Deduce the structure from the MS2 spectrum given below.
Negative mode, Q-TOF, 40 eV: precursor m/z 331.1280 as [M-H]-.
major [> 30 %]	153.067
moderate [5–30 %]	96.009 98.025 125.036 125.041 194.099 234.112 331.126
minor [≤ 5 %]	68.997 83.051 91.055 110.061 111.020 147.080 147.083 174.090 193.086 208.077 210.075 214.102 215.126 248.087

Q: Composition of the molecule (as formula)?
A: C15H19F3N2O3
Q: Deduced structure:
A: C1CC(C(=O)N(C2CC2)C2CC(=O)NC2=O)CC(C(F)(F)F)C1
Q: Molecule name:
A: N-cyclopropyl-N-(2,5-dioxopyrrolidin-3-yl)-3-(trifluoromethyl)cyclohexane-1-carboxamide
